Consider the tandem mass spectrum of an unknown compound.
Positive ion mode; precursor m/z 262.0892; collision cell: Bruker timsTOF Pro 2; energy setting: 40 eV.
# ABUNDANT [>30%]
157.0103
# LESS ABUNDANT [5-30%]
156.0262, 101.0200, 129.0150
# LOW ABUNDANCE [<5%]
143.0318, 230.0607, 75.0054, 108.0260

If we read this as [M+H]+, the neutral should be 262.0892 - 1.0073 = 261.0819 Da.
Accurate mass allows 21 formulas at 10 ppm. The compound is C11H13F2NO4 (+2.5 ppm, 5 rings plus double bonds).
Diagnostic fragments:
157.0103 C7H3F2O2+, loss of C4H11NO2
156.0262 C7H4F2NO+, loss of C4H10O3
129.0150 C6H3F2O+, loss of C5H11NO3
101.0200 C5H3F2+, loss of C6H11NO4
Which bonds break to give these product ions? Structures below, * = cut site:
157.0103 *C(=O)c1ccc(O)c(F)c1F
156.0262 *NC(=O)c1ccc(*)c(F)c1F
129.0150 *c1ccc(O)c(F)c1F
Structure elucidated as COCC(CO)NC(=O)c1ccc(O)c(F)c1F; its formula is C11H13F2NO4.
